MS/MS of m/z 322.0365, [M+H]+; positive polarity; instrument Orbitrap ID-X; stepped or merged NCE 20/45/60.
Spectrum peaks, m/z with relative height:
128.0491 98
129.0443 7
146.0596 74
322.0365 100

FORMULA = C13H6F3N5S
SMILES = FC(F)(F)c1nnc2sc(-c3ccc4ccccc4n3)nn12
